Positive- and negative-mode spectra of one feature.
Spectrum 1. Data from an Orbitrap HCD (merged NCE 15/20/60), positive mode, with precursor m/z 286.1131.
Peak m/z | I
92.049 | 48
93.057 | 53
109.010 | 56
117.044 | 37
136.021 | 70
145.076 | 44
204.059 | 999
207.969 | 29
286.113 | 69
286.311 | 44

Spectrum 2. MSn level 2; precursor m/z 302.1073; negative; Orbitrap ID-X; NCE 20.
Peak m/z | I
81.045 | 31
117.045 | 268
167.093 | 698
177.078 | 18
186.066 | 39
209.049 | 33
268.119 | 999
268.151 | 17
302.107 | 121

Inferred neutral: 303.1164 from 286.1131 as [M+H-H2O]+; 303.1146 from 302.1073 as [M-H]-
Q: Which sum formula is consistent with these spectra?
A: C14H17N5OS
Q: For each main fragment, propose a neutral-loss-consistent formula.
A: from the [M+H-H2O]+ precursor, 204.059 C10H10N3S+; 136.021 C7H6NS+; 117.044 C7H5N2+; 93.057 C6H7N+; 92.049 C6H6N+
Q: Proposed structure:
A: C(CC(=O)NNC(=S)Nc1ccccc1)n1cc(C)cn1
Q: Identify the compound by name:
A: 2-[3-(4-methyl-1H-pyrazol-1-yl)propanoyl]-N-phenylhydrazinecarbothioamide
